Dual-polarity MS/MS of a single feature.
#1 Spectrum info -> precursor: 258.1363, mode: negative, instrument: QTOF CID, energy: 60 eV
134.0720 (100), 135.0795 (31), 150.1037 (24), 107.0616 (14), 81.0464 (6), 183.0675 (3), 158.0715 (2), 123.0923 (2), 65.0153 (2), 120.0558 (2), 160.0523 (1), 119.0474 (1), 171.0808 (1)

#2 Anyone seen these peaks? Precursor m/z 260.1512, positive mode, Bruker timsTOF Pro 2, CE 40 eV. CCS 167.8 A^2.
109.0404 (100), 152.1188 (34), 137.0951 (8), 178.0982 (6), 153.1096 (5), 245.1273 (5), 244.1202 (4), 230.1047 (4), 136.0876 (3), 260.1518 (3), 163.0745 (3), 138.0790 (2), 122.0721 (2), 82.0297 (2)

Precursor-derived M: 259.1436 from 258.1363 as [M-H]-, 259.1439 from 260.1512 as [M+H]+.
FORMULA: C13H17N5O
FRAGMENTS: from the [M+H]+ precursor, 245.1273 C12H15N5O+; 244.1202 C12H14N5O+; 178.0982 C9H12N3O+; 152.1188 C8H14N3+; 109.0404 C5H5N2O+
SMILES: c1(C(C)(C)C)ncc(NC(=O)c2cnn(C)c2)cn1
